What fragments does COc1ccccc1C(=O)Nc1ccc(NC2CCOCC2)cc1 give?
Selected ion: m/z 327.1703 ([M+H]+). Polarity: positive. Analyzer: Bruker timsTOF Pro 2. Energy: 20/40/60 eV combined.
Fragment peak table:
major [over 30%] | 135.045 243.113 327.171
moderate [5 to 30%] | 77.039
minor [up to 5%] | 79.055 92.026 242.105 255.112
Collision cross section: 186.9
